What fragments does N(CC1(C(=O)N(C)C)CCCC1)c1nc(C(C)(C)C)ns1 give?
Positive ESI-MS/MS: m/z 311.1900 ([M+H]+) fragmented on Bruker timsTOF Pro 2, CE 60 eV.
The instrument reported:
strong (>30%): 79.055 [C6H7+] 81.071 [C6H9+] 116.053 170.075 [C7H12N3S+]
medium (5-30%): 72.045 [C3H6NO+] 75.002 77.039 [C6H5+] 84.082 [C5H10N+] 87.002 [C2H3N2S+] 89.043 96.081 [C6H10N+] 114.013 [C3H4N3S+] 155.052 158.075 [C6H12N3S+]
weak (<5%): 100.022 113.042 128.053 140.028 [C5H6N3S+] 155.064 [C7H11N2S+] 184.054
CCS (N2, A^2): 176.3
